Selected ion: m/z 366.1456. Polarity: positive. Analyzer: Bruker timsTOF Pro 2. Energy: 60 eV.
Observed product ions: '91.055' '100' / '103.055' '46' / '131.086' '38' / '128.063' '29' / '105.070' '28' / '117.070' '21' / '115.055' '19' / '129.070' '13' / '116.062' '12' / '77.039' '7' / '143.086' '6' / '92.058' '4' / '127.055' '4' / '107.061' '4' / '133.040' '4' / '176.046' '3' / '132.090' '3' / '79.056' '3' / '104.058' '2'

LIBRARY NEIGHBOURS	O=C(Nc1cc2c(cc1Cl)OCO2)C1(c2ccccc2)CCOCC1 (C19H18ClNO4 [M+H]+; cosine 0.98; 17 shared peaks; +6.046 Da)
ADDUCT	[M+H]+
CANDIDATE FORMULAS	C20H19N3O4 (+2.1 ppm), C12H20F5N3O4 (+2.5 ppm), C19H24ClNO4 (-2.9 ppm); 87 CHNOPSFCl formulas within 10 ppm
FORMULA	C20H19N3O4
FRAGMENTS	131.086 C10H11+; 103.055 C8H7+; 91.055 C7H7+
DIAGNOSTIC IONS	77.039 = phenyl
RDBE	13
GROUPS	amide, benzene ring
SMILES	O=C(Nc1ccc(-c2noc(=O)[nH]2)cc1)C1(c2ccccc2)CCOCC1
